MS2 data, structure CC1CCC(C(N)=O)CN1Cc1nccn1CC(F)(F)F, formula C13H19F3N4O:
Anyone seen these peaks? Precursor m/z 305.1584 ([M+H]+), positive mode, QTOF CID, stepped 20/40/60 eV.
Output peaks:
strong (>30%): 155.1187 [C8H15N2O+] 305.1586 [C13H20F3N4O+]
medium (5-30%): 126.0924 [C7H12NO+] 138.0922 [C8H12NO+] 112.0763 [C6H10NO+]
weak (<5%): 163.0483 [C6H6F3N2+] 109.0653 [C7H9O+] 98.0969 [C6H12N+] 81.0701 [C6H9+] 110.0972 [C7H12N+]
Collision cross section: 161.0
